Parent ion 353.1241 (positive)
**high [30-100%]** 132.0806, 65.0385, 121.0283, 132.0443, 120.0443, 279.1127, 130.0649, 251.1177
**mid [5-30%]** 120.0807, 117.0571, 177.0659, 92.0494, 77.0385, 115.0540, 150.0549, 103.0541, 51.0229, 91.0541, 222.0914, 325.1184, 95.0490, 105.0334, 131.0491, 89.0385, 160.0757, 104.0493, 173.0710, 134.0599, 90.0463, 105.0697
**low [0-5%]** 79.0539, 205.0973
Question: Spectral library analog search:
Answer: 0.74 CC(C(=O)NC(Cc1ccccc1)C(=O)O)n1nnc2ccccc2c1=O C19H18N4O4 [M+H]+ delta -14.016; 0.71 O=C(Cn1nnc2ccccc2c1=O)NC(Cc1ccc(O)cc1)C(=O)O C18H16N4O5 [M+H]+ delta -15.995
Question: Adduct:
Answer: [M+H]+
Question: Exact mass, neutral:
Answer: 352.1172
Question: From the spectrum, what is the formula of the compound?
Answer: C18H16N4O4
Question: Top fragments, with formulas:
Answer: 132.0806 C9H10N+; 130.0649 C9H8N+; 120.0807 C8H10N+; 117.0571 C8H7N+; 115.0540 C9H7+; 103.0541 C8H7+; 91.0541 C7H7+; 77.0385 C6H5+
Question: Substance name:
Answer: (2S)-2-[[2-(4-oxo-1,2,3-benzotriazin-3-yl)acetyl]amino]-3-phenylpropanoic acid
Question: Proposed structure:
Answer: O=C(Cn1nnc2ccccc2c1=O)NC(Cc1ccccc1)C(=O)O
Question: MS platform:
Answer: Orbitrap ID-X, MSn scans merged into one pseudo-MS2
Question: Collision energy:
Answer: NCE 15/20/40/60 merged
